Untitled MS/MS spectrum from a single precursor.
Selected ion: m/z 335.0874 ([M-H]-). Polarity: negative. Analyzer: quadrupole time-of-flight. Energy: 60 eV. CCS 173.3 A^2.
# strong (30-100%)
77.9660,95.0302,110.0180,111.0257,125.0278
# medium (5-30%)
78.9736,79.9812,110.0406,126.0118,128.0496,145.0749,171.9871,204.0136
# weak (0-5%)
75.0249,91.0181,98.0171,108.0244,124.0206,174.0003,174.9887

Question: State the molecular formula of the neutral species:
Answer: C16H17FN2O3S
Question: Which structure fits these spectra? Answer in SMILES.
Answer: COc1cc(F)ccc1S(=O)(=O)NC1Cc2ccccc2C1N
Question: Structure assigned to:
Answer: N-[(1R,2R)-1-amino-2,3-dihydro-1H-inden-2-yl]-4-fluoro-2-methoxybenzene-1-sulfonamide
